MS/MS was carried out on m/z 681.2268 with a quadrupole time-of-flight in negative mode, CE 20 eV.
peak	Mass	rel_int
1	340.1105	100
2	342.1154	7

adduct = [2M-H]-
formula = C18H16FN3O3
fragments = 340.1105 C18H15FN3O3-
